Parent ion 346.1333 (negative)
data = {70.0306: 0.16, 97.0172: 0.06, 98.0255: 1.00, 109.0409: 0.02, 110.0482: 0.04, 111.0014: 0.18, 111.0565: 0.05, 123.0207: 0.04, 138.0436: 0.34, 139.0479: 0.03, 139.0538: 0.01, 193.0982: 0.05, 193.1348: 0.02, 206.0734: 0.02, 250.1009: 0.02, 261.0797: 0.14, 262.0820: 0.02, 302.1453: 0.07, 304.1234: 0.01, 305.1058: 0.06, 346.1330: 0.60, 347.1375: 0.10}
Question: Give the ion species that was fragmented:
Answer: [M-H]-
Question: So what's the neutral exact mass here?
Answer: 347.1401
Question: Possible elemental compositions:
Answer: C18H22ClN3O2 (+1.5 ppm), C10H19FN9O2P (+6.5 ppm), C14H26N3O3PS (-7.7 ppm); 63 CHNOPSFCl formulas within 10 ppm
Question: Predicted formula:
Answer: C18H22ClN3O2
Question: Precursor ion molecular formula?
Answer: C18H21ClN3O2-
Question: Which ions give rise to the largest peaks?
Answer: 305.1058 C16H18ClN2O2-, 302.1453 C17H21ClN3-, 111.0565 C5H7N2O-, 111.0014 C6H4Cl-, 70.0306 C3H4NO-
Question: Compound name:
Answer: 2-(4-chlorophenyl)-N-(3,5-dimethyl-1,2-oxazol-4-yl)azepane-1-carboxamide
Question: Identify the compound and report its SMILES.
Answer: Cc1noc(C)c1NC(=O)N1CCCCCC1c1ccc(Cl)cc1
Question: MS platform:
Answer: Bruker timsTOF Pro 2
Question: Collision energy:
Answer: 20/40/60 eV combined
Question: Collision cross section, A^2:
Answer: 185.7
